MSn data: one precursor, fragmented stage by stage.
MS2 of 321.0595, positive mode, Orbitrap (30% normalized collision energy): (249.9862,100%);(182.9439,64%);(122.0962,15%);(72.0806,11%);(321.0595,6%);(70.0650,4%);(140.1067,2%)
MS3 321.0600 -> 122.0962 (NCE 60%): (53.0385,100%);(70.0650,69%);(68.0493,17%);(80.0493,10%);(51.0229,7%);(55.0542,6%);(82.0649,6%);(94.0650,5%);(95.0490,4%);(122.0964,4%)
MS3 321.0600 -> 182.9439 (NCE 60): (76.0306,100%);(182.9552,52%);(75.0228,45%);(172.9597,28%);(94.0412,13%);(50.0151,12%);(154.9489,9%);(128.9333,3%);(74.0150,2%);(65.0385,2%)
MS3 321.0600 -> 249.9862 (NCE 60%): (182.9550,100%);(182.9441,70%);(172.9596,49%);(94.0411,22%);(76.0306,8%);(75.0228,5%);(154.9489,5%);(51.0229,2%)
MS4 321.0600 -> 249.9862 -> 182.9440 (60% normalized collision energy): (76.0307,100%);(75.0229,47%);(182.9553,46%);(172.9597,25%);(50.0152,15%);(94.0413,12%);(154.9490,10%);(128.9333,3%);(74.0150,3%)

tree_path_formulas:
C15H18BrN2O+ -(C7H6BrNO)-> C8H12N+
C15H18BrN2O+ -(C8H14N2)-> C7H4BrO+
C15H18BrN2O+ -(C4H9N)-> C11H9BrNO+ -(C4H5N)-> C7H4BrO+
How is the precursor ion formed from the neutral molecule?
[M+H]+
Write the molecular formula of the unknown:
C15H17BrN2O
Q: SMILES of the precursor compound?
O=C(NCC#CCN1CCCC1)c1ccc(Br)cc1
